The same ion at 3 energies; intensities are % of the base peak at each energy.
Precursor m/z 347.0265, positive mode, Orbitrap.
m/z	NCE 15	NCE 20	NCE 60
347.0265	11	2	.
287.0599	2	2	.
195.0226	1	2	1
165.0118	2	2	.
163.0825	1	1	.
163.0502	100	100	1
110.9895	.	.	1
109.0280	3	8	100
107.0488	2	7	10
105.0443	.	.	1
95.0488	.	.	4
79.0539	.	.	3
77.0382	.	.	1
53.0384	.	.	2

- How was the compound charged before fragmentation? [M+H]+
- Give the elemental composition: C14H10N4O3S2
- Give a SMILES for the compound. Cc1ccc(-c2nnc(CSc3nnc(-c4cccs4)o3)o2)o1
